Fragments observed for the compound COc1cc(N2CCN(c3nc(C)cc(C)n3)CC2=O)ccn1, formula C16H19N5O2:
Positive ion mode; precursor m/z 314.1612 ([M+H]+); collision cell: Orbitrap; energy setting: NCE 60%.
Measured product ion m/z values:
- over 30%: 124.0864 148.0626 150.1021
- 5 to 30%: 82.0648 108.0440 119.0599 123.0673 125.0705 135.0436 136.0864 137.0705 149.0703 151.0861 162.1022 163.0863
- up to 5%: 107.0600
